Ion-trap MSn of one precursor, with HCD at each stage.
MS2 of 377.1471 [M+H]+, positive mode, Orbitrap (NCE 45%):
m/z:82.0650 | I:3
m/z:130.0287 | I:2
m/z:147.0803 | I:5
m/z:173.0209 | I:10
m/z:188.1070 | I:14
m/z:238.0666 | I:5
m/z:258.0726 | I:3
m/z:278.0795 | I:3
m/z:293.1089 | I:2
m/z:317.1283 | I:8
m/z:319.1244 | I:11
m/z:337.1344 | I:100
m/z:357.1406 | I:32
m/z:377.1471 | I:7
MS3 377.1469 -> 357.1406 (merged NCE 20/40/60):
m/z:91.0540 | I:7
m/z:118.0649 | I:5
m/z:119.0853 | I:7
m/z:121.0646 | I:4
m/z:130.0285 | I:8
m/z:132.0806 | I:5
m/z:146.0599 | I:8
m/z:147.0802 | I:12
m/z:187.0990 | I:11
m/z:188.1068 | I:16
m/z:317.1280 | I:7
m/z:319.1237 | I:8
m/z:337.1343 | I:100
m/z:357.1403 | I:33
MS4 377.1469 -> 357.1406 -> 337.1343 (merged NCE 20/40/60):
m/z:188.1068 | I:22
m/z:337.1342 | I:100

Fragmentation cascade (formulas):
C20H20F3N2O2+ -(FH)-> C20H19F2N2O2+ -(FH)-> C20H18FN2O2+
Molecular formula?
C20H19F3N2O2
Structure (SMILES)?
Cc1cc(NC(=O)c2ccccc2C(F)(F)F)ccc1N1CCCCC1=O
